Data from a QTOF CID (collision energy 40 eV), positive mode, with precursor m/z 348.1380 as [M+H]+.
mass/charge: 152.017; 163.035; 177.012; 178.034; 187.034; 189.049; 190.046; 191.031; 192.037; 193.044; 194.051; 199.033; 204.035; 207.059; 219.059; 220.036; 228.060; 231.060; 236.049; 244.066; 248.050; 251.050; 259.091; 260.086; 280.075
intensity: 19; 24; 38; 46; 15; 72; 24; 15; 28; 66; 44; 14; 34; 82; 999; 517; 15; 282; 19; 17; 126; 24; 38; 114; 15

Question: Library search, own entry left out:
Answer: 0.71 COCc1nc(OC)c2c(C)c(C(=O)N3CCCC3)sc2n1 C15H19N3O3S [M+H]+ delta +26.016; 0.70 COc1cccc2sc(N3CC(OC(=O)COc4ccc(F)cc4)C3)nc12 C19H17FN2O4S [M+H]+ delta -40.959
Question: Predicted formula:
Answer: C17H21N3O3S
Question: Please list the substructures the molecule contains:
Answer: amide; methoxy; thiophene; pyrimidine
Question: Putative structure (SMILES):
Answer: COCc1nc(OC)c2c(C)c(C(=O)N3CCC34CCC4)sc2n1
Question: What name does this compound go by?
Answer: 1-[4-methoxy-2-(methoxymethyl)-5-methylthieno[2,3-d]pyrimidine-6-carbonyl]-1-azaspiro[3.3]heptane
